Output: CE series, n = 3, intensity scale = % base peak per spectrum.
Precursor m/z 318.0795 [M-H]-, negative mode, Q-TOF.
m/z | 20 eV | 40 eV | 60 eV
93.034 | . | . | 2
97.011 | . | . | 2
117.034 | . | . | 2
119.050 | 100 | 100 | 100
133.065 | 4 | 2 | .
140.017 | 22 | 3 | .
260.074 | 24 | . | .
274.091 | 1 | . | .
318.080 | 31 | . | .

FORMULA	C16H17NO4S
NAME	2-(4-{1-[2-(thiophen-3-yl)acetamido]ethyl}phenoxy)acetic acid
SMILES	CC(NC(=O)Cc1ccsc1)c1ccc(OCC(=O)O)cc1
